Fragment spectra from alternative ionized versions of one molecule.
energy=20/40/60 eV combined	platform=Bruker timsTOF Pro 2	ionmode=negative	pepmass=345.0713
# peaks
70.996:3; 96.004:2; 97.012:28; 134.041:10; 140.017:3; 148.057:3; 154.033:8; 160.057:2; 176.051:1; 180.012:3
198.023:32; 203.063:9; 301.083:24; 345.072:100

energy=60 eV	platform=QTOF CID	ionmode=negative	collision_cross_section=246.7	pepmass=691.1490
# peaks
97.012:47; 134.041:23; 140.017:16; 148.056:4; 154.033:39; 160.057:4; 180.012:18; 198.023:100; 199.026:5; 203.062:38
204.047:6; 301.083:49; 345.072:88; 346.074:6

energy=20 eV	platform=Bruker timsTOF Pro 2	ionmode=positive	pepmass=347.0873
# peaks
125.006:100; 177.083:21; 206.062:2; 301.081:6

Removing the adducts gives 346.0786 from 345.0713 as [M-H]-, 346.0781 from 691.1490 as [2M-H]-, 346.0800 from 347.0873 as [M+H]+.
Q: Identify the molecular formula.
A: C17H15FN2O3S
Q: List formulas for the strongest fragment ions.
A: from the [M-H]- precursor, 301.083 C16H14FN2OS-; 203.063 C11H8FN2O-; 198.023 C8H8NO3S-; 134.041 C8H5FN-; 97.012 C5H5S-
Q: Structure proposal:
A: Cc1ccsc1C(=O)NC(Cc1c[nH]c2cc(F)ccc12)C(=O)O
